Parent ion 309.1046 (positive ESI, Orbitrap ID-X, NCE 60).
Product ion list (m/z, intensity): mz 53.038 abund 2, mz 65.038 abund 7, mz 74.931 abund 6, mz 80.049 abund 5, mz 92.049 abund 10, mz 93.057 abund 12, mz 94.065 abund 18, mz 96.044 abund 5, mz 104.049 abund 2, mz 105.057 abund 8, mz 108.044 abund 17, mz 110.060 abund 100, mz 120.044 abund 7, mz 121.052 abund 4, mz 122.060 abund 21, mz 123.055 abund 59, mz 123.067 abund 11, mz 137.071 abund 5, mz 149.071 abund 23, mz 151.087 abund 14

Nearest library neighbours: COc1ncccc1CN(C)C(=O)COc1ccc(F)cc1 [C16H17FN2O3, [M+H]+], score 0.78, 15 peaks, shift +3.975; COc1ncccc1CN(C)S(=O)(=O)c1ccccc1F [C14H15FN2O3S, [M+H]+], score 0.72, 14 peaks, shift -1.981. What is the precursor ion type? [M+H]+. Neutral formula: C15H14F2N2O3. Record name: 2-(3,4-DIFLUOROPHENOXY)-N-[(2-METHOXYPYRIDIN-3-YL)METHYL]ACETAMIDE. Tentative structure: COc1ncccc1CNC(=O)COc1ccc(F)c(F)c1.
